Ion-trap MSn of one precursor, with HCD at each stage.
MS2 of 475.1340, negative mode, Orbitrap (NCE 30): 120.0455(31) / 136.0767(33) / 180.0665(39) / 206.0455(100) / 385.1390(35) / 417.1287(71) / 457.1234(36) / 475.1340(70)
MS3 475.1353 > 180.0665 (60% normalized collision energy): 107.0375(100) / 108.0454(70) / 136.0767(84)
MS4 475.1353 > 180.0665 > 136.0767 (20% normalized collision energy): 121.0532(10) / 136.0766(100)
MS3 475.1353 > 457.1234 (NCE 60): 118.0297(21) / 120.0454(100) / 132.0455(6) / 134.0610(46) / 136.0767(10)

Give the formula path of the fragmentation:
C22H23N2O10- -(C13H13NO7)-> C9H10NO3- -(CO2)-> C8H10NO-
C22H23N2O10- -(H2O)-> C22H21N2O9-
1. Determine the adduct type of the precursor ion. [M-H]-
2. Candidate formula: C22H24N2O10
3. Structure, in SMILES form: C(COc1ccccc1N(CC(=O)O)CC(=O)O)Oc1ccccc1N(CC(=O)O)CC(=O)O
4. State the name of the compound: BAPTA
